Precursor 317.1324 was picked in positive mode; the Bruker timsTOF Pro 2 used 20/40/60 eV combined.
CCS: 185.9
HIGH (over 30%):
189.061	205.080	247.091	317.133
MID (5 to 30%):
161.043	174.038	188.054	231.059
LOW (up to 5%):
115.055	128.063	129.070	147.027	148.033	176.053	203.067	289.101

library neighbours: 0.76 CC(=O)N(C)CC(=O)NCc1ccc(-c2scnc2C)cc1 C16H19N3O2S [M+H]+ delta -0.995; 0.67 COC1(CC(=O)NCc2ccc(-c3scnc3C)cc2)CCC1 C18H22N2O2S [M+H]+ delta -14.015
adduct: [M+H]+
formula: C17H20N2O2S
smiles: Cc1ncsc1-c1ccc(CNC(=O)CC2(O)CCC2)cc1
